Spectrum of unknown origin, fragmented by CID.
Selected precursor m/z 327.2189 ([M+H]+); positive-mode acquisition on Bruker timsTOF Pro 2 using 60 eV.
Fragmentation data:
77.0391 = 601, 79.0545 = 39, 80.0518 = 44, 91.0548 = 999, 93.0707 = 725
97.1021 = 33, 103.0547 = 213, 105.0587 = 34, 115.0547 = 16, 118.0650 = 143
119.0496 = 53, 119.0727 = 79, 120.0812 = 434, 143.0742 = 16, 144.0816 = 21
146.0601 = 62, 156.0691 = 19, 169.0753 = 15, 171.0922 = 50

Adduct [M+H]+ -> M = 327.2189 - 1.0073 = 326.2116 Da
Formula: C19H26N4O, +2.9 ppm, RDBE 9 (one of 19 candidates at 10 ppm).
Taking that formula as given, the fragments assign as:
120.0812 C8H10N+, loss of C11H17N3O
119.0727 C8H9N+, loss of C11H18N3O
118.0650 C8H8N+, loss of C11H19N3O
103.0547 C8H7+, loss of C11H20N4O
93.0707 C7H9+, loss of C12H18N4O
91.0548 C7H7+, loss of C12H20N4O; benzyl/tropylium
77.0391 C6H5+, loss of C13H22N4O; phenyl
Assigned: 3-(2,2-dimethylcyclopentyl)-1-({4-[(1H-pyrazol-1-yl)methyl]phenyl}methyl)urea / C19H26N4O / CC1(C)CCCC1NC(=O)NCc1ccc(Cn2cccn2)cc1
